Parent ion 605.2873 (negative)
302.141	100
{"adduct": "[2M-H]-", "formula": "C17H21NO4", "fragments": "302.141 C17H20NO4-", "instrument": "Bruker timsTOF Pro 2", "collision_energy": "20 eV", "ccs": "248.0"}
